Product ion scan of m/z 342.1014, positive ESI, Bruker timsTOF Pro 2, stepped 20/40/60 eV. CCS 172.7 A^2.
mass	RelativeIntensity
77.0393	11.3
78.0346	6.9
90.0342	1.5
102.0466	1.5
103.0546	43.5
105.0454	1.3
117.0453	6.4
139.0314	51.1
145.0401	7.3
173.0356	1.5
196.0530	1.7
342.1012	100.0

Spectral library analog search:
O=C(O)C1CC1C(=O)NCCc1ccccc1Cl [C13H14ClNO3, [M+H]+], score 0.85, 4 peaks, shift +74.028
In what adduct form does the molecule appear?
[M+H]+
Exact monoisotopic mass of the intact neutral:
341.0931
Candidate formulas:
C14H9F2N9 (-2.3 ppm), C18H16ClN3O2 (+3.0 ppm), C24H11N3 (-3.4 ppm), C9H19ClF3N3O5 (-7.1 ppm); 77 CHNOPSFCl formulas within 10 ppm
Provide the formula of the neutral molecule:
C18H16ClN3O2
What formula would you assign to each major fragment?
145.0401 C8H5N2O+; 139.0314 C8H8Cl+; 117.0453 C7H5N2+; 103.0546 C8H7+; 78.0346 C5H4N+; 77.0393 C6H5+
Structural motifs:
amide; benzene ring; pyridine; aryl chloride
Give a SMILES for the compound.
CN(CCc1ccc(Cl)cc1)C(=O)c1cc(-c2ccccn2)no1
